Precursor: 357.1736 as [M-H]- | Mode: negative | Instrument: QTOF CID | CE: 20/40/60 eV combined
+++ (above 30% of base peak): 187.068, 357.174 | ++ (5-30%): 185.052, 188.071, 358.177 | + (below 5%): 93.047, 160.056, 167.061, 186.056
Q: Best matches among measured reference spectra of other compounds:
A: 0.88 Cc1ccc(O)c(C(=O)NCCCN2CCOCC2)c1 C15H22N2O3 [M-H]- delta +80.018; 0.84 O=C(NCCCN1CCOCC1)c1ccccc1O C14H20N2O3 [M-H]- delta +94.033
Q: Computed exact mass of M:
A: 358.1805
Q: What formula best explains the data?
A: C19H23FN4O2
Q: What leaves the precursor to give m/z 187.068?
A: C8H14N2O2
Q: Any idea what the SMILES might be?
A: O=C(NCCCN1CCOCC1)c1cccnc1Nc1cccc(F)c1
